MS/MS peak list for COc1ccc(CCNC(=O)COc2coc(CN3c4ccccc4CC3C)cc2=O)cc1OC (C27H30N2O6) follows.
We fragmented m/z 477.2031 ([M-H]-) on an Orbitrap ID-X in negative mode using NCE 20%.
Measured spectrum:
m/e	abundance	ion
132.081	15	C9H10N-
137.024	6	C7H5O3-
269.128	100	C16H17N2O2-
477.204	16
